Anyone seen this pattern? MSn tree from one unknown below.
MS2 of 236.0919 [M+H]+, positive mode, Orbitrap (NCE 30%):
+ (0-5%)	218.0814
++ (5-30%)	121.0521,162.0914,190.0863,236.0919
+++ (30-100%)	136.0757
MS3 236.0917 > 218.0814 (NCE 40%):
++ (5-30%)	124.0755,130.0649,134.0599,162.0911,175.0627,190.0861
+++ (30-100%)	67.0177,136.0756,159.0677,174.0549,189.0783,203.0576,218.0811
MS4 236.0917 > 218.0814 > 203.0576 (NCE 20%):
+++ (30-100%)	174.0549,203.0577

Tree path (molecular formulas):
C12H14NO4+ -(H2O)-> C12H12NO3+ -(CH3)-> C11H9NO3+
{"formula": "C12H13NO4", "smiles": "C1(=O)CC(C(=O)O)CN1c1ccccc1OC"}
